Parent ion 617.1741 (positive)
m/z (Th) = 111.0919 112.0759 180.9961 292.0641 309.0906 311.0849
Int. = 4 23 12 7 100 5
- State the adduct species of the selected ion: [2M+H]+
- Monoisotopic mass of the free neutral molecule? 308.0831
- Top-ranked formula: C14H16N2O4S
- Structure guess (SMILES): CC1NC(=O)CCC1NS(=O)(=O)c1cccc2ccoc12
- Which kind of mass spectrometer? Bruker timsTOF Pro 2
- Which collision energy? 40 eV
- Collision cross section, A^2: 226.5
